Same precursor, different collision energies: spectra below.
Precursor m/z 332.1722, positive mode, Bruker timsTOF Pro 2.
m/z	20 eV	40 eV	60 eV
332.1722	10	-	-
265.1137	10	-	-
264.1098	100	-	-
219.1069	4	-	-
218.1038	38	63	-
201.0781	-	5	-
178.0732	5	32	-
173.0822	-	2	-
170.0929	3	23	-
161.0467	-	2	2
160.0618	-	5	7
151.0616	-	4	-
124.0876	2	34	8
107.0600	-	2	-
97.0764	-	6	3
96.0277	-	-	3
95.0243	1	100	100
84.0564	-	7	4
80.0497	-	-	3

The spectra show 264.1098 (C11H14N5O3+) as the strongest signal at low energy, with 95.0243 (C4H3N2O+) taking its place at high energy.
1. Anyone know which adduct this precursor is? [M+H]+
2. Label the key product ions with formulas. 264.1098 C11H14N5O3+, 218.1038 C10H12N5O+, 178.0732 C7H8N5O+, 170.0929 C7H12N3O2+, 124.0876 C6H10N3+, 95.0243 C4H3N2O+
3. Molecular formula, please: C16H21N5O3
4. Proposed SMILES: CC(C)(C(=O)O)n1cc(NC(=O)c2ccnn2C2CCCC2)cn1
